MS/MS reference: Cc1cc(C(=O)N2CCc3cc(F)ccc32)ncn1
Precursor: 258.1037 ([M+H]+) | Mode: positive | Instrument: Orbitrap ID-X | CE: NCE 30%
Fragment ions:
52.018	2	C3H2N+
66.033	8
93.044	100	C5H5N2+
94.052	5	C5H6N2+
95.060	7	C5H7N2+
111.055	7
123.055	2	C6H7N2O+
136.055	16	C8H7FN+
137.063	39	C8H8FN+
230.109	3	C13H13FN3+
258.104	34	C14H13FN3O+
